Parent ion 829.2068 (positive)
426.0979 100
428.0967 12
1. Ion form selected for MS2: [2M+Na]+
2. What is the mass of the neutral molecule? 403.1090
3. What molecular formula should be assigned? C20H21NO6S
4. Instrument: Bruker timsTOF Pro 2
5. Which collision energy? 20/40/60 eV combined
6. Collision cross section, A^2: 289.0
